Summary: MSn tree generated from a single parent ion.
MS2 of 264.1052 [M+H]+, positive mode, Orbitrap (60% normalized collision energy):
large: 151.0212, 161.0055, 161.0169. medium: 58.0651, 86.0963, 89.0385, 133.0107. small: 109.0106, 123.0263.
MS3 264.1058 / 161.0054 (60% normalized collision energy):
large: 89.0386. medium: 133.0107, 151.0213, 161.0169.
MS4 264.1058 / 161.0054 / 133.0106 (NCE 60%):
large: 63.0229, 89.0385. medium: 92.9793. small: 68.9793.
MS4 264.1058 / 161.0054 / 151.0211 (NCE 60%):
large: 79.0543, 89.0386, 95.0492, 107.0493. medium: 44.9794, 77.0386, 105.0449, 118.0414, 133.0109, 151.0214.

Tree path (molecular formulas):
C14H18NO2S+, minus C5H13NO gives C9H5OS+, minus CO gives C8H5S+
FORMULA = C14H17NO2S
SMILES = c12ccc(C(=O)N(CC)CC(C)O)cc1ccs2
